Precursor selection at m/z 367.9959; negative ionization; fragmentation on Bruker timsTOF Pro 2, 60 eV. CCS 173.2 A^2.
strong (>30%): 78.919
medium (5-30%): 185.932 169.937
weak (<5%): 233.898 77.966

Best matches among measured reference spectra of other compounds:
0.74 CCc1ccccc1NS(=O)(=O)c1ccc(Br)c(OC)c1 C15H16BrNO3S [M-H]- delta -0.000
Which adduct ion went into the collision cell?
[M-H]-
Composition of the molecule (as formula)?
C15H16BrNO3S
Assign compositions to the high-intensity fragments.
169.937 C6H3BrO-, 78.919 Br-
Structure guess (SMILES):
COc1cc(S(=O)(=O)NC(C)c2ccccc2)ccc1Br
